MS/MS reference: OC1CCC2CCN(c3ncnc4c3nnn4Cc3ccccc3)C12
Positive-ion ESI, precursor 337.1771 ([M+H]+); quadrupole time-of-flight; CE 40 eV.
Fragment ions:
m/z: 91.0548 Int.: 100.0; m/z: 93.0706 Int.: 4.0;
m/z: 199.0980 Int.: 3.3; m/z: 200.1059 Int.: 3.1;
m/z: 211.0981 Int.: 3.6; m/z: 227.1045 Int.: 4.7;
m/z: 239.1040 Int.: 5.6; m/z: 249.1141 Int.: 3.3;
m/z: 250.1210 Int.: 2.1; m/z: 263.1300 Int.: 2.4;
m/z: 291.1610 Int.: 5.0; m/z: 319.1668 Int.: 13.7;
m/z: 337.1768 Int.: 10.3
